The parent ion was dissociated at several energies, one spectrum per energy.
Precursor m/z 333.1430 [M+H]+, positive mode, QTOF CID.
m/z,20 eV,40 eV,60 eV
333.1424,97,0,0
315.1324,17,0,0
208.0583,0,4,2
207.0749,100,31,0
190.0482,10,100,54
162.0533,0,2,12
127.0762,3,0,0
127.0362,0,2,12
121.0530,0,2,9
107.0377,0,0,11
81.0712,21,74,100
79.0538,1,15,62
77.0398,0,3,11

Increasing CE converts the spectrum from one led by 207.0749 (C8H10F3N2O+) to one led by 81.0712 (C6H9+).
Q: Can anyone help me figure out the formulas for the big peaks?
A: 315.1324 C15H18F3N2O2+, 207.0749 C8H10F3N2O+, 190.0482 C8H7F3NO+, 162.0533 C7H7F3N+, 81.0712 C6H9+, 79.0538 C6H7+
Q: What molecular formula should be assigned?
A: C15H19F3N2O3
Q: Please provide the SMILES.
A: O=C(NCc1cccc(OCC(F)(F)F)n1)C1CCC(O)CC1
